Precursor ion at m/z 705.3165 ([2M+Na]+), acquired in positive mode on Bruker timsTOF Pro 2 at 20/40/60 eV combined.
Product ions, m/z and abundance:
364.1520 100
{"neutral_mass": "341.1627", "formula": "C20H23NO4"}
